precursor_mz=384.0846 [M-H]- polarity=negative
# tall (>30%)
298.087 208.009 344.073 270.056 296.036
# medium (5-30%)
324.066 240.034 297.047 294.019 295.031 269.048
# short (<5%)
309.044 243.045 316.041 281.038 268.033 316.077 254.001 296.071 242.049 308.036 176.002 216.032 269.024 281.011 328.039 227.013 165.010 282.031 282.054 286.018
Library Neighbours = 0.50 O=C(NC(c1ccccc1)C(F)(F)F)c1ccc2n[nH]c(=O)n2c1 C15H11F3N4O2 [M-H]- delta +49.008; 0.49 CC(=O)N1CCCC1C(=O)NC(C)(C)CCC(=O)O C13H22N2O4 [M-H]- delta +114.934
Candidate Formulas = C16H15ClF3N5O (+0.4 ppm), C17H21FNO4PS (+1.5 ppm), C14H20ClF3N3O2P (-3.9 ppm), C9H17F5N5O4P (-5.1 ppm), C20H9F2N7 (+8.1 ppm); 149 CHNOPSFCl formulas within 10 ppm
Formula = C16H15ClF3N5O
Fragments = 344.073 C16H12ClFN5O-, 324.066 C16H11ClN5O-, 316.077 C15H12ClFN5-, 316.041 C14H8ClFN5O-
Smiles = CCn1nc(C)cc1C(=O)Nc1nc2c(Cl)cccc2n1CC(F)(F)F
Instrument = Bruker timsTOF Pro 2
Collision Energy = 40 eV
Ccs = 186.2
